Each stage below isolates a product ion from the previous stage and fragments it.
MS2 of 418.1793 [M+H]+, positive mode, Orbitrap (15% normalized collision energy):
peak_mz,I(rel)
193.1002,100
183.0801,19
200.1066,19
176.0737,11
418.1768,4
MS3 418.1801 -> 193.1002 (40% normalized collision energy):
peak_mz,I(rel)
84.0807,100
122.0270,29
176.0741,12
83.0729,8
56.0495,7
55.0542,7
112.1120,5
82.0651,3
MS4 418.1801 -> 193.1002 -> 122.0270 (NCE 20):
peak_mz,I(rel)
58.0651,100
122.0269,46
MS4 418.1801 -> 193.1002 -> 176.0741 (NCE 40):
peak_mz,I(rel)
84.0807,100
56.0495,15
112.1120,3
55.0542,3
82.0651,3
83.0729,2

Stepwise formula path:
C21H28N3O4S+ -(C14H11NO2)-> C7H17N2O2S+ -(C4H9N)-> C3H8NO2S+
C21H28N3O4S+ -(C14H11NO2)-> C7H17N2O2S+ -(H3N)-> C7H14NO2S+
Neutral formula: C21H27N3O4S
Deduced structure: CCS(=O)(=O)N1CCC(NC(=O)NCc2cccc(Oc3ccccc3)c2)CC1
